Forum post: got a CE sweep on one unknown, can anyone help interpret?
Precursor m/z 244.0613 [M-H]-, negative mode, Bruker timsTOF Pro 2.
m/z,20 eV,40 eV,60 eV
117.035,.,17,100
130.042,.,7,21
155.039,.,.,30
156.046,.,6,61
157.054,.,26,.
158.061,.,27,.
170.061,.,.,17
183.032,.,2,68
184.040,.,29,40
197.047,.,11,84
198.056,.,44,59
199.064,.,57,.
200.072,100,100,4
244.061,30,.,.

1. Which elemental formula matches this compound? C13H11NO4
2. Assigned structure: Cc1[nH]c(=O)c(C(=O)O)cc1-c1ccc(O)cc1
